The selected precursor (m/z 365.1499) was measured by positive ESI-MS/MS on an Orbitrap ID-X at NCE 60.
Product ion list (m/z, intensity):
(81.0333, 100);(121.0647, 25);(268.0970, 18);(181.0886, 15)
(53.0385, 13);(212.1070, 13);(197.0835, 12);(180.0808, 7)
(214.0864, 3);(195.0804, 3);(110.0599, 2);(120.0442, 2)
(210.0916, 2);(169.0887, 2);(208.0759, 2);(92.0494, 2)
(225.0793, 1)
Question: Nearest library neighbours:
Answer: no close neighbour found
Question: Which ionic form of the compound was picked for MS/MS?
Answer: [M+H]+
Question: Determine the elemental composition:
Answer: C21H20N2O4
Question: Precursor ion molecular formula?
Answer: C21H21N2O4+
Question: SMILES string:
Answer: COc1ccc(CC(=O)Nc2cccc(C(=O)NCc3ccco3)c2)cc1
Question: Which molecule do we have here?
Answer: N-(2-furylmethyl)-3-{[(4-methoxyphenyl)acetyl]amino}benzamide
